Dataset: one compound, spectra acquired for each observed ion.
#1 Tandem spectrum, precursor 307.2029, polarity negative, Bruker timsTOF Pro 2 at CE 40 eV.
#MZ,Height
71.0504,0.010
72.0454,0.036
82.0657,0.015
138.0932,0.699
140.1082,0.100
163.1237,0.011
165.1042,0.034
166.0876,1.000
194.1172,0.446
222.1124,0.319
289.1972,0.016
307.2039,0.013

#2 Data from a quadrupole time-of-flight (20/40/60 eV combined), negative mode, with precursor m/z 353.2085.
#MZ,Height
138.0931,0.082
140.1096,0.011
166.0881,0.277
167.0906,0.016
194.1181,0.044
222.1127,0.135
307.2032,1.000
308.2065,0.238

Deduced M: 308.2102 from 307.2029 as [M-H]-, 308.2103 from 353.2085 as [M+HCOO]-.
{"formula": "C17H28N2O3", "fragments": "from the [M+HCOO]- precursor, 307.2032 C17H27N2O3-, 222.1127 C12H16NO3-, 194.1181 C11H16NO2-, 166.0881 C9H12NO2-, 138.0931 C8H12NO-", "smiles": "C(CC(=O)NC1CCOC(C2CC2)C1)C(=O)NC1CCCC1"}
